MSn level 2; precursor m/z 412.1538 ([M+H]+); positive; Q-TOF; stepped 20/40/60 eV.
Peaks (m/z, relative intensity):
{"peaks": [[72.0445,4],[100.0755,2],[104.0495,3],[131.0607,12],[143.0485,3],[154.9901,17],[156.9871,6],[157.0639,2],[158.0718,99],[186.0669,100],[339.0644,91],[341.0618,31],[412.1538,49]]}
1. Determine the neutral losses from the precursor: C4H11N (diethylamine) to 339.0644
2. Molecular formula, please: C21H22ClN5O2
3. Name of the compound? N-[3-chloro-4-(diethylcarbamoyl)phenyl]-5-(1-methyl-1H-pyrazol-4-yl)pyridine-3-carboxamide
4. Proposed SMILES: CCN(CC)C(=O)c1ccc(NC(=O)c2cncc(-c3cnn(C)c3)c2)cc1Cl
